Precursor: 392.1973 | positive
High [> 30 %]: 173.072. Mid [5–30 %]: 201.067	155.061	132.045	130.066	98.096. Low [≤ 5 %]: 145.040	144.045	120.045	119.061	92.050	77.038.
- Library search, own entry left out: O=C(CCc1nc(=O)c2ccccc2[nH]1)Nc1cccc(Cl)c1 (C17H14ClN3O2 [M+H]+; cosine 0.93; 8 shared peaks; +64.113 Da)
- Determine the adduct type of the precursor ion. [M+H]+
- Calc. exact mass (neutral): 391.1896
- Formula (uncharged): C23H25N3O3
- Peak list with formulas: 201.067 C11H9N2O2+, 173.072 C10H9N2O+, 155.061 C10H7N2+, 120.045 C7H6NO+, 98.096 C6H12N+
- Write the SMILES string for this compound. O=C(CCc1nc2ccccc2c(=O)[nH]1)N1CCC(COc2ccccc2)CC1
- Common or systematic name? 2-{3-oxo-3-[4-(phenoxymethyl)piperidin-1-yl]propyl}-3,4-dihydroquinazolin-4-one
- MS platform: Bruker timsTOF Pro 2
- Collision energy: 60 eV
- CCS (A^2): 200.8
